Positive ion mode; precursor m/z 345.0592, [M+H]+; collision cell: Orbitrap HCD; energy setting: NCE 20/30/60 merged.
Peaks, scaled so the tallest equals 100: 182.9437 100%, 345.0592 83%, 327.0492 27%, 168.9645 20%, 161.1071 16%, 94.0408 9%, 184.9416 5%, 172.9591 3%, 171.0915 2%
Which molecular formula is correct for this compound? C17H17BrN2O. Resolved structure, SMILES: O=C(Nc1ccccc1N1CCCC1)c1ccccc1Br.
